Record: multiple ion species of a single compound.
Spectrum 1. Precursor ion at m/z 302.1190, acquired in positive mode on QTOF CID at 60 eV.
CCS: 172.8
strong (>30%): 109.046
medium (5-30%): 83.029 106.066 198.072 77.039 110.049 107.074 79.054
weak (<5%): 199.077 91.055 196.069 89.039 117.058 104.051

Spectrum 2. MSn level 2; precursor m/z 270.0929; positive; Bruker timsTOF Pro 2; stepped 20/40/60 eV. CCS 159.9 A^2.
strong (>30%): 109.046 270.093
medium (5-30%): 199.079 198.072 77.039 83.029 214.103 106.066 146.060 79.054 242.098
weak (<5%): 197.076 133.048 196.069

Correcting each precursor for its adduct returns 301.1117 from 302.1190 as [M+H]+; 301.1118 from 270.0929 as [M+H-CH3OH]+.
{"formula": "C17H16FNO3", "fragments": "from the [M+H-CH3OH]+ precursor, 214.103 C14H13FN+, 199.079 C13H10FN+, 198.072 C13H9FN+, 109.046 C7H6F+, 77.039 C6H5+", "name": "methyl 3-[2-(4-fluorophenyl)acetamido]-4-methylbenzoate", "smiles": "COC(=O)c1ccc(C)c(NC(=O)Cc2ccc(F)cc2)c1"}
